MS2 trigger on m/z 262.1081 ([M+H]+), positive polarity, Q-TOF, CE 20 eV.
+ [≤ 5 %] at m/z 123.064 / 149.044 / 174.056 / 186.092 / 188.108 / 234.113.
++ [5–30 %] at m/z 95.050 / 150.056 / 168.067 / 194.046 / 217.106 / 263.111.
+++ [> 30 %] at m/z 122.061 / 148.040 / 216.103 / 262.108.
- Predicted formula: C14H15NO4
- Putative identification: 2-[3-(cyclopent-3-ene-1-amido)phenoxy]acetic acid
- Translate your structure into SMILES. O=C(O)COc1cccc(NC(=O)C2CC=CC2)c1
